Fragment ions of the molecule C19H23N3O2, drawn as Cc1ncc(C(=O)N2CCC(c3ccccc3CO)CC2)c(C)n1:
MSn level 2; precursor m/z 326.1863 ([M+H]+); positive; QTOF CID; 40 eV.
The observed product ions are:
LARGE (above 30% of base peak):
94.0292 135.0557 137.0715
MEDIUM (5-30%):
80.0498 96.0447 107.0609 174.1279 192.1393
SMALL (below 5%):
66.0343 129.0699 143.0861 172.1125
CCS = 185.8
